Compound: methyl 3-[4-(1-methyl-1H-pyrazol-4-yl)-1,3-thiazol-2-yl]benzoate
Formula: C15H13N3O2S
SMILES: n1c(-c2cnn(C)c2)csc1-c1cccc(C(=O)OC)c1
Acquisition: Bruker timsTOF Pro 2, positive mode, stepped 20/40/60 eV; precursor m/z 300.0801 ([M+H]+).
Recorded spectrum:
70.996 21
95.061 44
96.999 25
98.007 34
105.046 27
106.053 41
112.022 44
124.010 35
138.025 23
139.033 40
162.055 69
179.017 170
232.043 28
240.060 34 C13H10N3S+
268.055 22 C14H10N3OS+
300.081 999 C15H14N3O2S+
